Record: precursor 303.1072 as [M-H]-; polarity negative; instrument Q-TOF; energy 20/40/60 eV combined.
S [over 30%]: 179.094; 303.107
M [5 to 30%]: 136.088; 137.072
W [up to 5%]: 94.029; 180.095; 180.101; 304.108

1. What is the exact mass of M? 304.1147
2. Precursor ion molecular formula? C12H14F3N4O2-
3. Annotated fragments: 179.094 C8H11N4O-, 137.072 C7H9N2O-, 136.088 C7H10N3-
4. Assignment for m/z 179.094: C8H11N4O-
5. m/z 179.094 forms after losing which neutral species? C4H3F3O
6. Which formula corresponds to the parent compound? C12H15F3N4O2
7. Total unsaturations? 6
8. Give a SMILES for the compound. Nc1nc(O)cc(C2CCN(C(=O)CCC(F)(F)F)C2)n1
